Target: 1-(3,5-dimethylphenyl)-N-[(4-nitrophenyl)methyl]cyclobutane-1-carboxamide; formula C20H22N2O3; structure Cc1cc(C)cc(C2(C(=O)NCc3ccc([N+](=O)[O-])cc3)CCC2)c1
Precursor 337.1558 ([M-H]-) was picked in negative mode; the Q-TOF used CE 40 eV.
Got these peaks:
**+++ (30-100%)** 122.0246 [C6H4NO2-], 177.0310 [C8H5N2O3-]
**++ (5-30%)** 150.0441 [C7H6N2O2-], 177.0677 [C9H9N2O2-], 178.0397 [C8H6N2O3-]
**+ (0-5%)** 309.1264 [C18H17N2O3-]
